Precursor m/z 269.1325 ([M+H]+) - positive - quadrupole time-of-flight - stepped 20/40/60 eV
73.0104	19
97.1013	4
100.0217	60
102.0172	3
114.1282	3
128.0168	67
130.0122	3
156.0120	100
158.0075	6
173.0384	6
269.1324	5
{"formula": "C13H20N2O2S", "smiles": "C1(NC(=O)Cn2c(C)csc2=O)CCCCCC1"}
